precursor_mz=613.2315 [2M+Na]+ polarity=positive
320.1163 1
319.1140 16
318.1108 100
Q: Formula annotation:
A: C18H17NO3
Q: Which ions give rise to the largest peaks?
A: 318.1108 C18H17NNaO3+
Q: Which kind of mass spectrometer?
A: Bruker timsTOF Pro 2
Q: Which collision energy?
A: 20 eV
Q: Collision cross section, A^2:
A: 250.2
